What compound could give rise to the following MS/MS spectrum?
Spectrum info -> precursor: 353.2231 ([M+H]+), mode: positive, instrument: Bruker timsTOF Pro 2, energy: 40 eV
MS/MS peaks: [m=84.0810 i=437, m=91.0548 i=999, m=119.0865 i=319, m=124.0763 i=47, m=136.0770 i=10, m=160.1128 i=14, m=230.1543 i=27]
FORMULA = C22H28N2O2
SMILES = CCC(C(=O)N1CCC(Nc2cccc(OC)c2)CC1)c1ccccc1
